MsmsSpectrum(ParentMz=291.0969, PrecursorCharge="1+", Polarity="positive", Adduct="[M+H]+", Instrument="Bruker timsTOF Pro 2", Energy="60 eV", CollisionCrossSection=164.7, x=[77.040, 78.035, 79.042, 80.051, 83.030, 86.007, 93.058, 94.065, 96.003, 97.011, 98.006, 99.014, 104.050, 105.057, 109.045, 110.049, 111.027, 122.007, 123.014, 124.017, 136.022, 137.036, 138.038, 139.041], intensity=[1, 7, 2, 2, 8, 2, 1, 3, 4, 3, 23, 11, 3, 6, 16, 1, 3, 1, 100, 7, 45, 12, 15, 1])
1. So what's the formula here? C15H15FN2OS
2. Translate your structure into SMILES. Cc1ccc(F)c(C(=O)NC(c2nccs2)C2CC2)c1
